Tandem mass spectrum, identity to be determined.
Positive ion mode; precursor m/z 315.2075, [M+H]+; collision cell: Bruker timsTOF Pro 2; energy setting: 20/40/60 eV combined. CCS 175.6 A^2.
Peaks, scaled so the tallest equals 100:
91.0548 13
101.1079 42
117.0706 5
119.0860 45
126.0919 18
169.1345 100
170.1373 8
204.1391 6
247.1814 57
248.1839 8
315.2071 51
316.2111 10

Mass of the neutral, [M+H]+ basis: 315.2075 - 1.0073 = 314.2002 Da
18 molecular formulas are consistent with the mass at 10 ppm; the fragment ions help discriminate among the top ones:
C16H27FN2O3 -1.1 ppm, 70%
C19H26N2O2 +2.5 ppm, 92%
C12H23FN8O +7.4 ppm, 92%
C16H30N2O2S -8.2 ppm, 70%
Rather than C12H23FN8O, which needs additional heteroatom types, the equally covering C19H26N2O2 is selected (+2.5 ppm, RDBE 8).
Assign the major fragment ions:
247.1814 C15H23N2O+, loss of C4H4O
204.1391 C13H18NO+, loss of C6H9NO
169.1345 C9H17N2O+, loss of C10H10O
126.0919 C7H12NO+, loss of C12H15NO
119.0860 C9H11+, loss of C10H16N2O2
117.0706 C9H9+, loss of C10H18N2O2
101.1079 C5H13N2+, loss of C14H14O2
91.0548 C7H7+, loss of C12H20N2O2; benzyl/tropylium
Taken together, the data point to CCc1ccc(CC(=O)N2CCCN(C(=O)C3CC3)CC2)cc1 (C19H26N2O2).
